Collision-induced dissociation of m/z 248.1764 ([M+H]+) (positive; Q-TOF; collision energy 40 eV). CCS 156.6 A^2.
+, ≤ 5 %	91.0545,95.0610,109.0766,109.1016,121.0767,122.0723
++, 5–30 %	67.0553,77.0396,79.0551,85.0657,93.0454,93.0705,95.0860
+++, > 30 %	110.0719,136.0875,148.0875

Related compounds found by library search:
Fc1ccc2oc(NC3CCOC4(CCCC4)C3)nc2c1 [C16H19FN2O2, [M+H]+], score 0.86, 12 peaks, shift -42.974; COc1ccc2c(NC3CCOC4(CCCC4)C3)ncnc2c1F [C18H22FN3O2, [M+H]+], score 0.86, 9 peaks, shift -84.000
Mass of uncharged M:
247.1685
Formulas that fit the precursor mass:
C11H22FN3O2 (-1.9 ppm), C14H21N3O (+2.7 ppm), C12H26NO2P (-4.0 ppm), C13H26ClNO (-4.7 ppm), C7H18FN9 (+8.9 ppm)
Give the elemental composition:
C14H21N3O
Best-matching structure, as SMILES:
Cc1ccnc(NC2CCOC3(CCCC3)C2)n1
What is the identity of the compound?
4-methyl-N-{6-oxaspiro[4.5]decan-9-yl}pyrimidin-2-amine
